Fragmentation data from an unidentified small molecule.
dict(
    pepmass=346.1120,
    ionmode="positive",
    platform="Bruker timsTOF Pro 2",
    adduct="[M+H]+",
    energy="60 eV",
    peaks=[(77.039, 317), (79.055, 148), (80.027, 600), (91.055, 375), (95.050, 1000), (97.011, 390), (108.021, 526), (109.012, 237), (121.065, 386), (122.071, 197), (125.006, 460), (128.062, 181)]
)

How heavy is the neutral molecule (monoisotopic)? 345.1035
Formula, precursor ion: C18H20NO4S+
Assign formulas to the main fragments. 125.006 C6H5OS+, 109.012 C6H5S+, 108.021 C6H4O2+, 97.011 C5H5S+, 95.050 C6H7O+, 80.027 C5H4O+, 79.055 C6H7+, 77.039 C6H5+
Which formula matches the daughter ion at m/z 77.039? C6H5+
Which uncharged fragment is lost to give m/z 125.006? C12H15NO3
Do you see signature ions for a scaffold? 77.039 = phenyl
Molecular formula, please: C18H19NO4S
Unsaturation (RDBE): 10
functional_groups: amide; benzene ring; furan
Molecular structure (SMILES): c1cc(CS(=O)(=O)c2ccccc2)oc1C(=O)NC12CCCC1C2
